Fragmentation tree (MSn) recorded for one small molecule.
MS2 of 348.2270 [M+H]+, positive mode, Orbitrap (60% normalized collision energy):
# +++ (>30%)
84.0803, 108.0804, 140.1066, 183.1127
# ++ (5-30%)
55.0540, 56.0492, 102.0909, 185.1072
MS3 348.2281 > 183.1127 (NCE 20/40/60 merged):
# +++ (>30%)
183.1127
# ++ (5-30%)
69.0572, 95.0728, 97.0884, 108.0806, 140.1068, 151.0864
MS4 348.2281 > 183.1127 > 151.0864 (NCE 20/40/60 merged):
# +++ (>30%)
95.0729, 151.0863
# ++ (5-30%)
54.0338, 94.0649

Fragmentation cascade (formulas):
C19H30N3O3+ -(C10H15NO)-> C9H15N2O2+ -(CH4O)-> C8H11N2O+
1. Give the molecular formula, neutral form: C19H29N3O3
2. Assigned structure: CCOc1ccccc1NC(=O)N1CCC(N2CCC(OC)C2)CC1
